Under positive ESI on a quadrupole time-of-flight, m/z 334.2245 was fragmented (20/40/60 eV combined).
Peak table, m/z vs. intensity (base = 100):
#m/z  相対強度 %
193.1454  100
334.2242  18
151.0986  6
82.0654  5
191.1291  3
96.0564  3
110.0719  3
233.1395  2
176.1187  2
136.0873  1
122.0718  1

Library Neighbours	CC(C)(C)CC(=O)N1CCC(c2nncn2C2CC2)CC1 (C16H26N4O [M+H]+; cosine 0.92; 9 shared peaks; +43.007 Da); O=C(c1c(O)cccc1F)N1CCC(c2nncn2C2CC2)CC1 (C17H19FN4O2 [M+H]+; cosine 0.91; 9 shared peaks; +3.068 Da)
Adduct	[M+H]+
Candidate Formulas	C14H28FN5O3 (-1.2 ppm), C17H27N5O2 (+2.2 ppm), C15H32N3O3P (-2.7 ppm), C12H25F2N9 (-8.6 ppm), C14H28F5N3 (-9.3 ppm); 13 CHNOPSFCl formulas within 10 ppm
Formula	C17H27N5O2
Precursor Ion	C17H28N5O2+
Fragments	193.1454 C10H17N4+; 191.1291 C10H15N4+; 151.0986 C7H11N4+; 96.0564 C4H6N3+; 82.0654 C5H8N+
Smiles	CC(C)(C)C(=O)NCC(=O)N1CCC(c2nncn2C2CC2)CC1
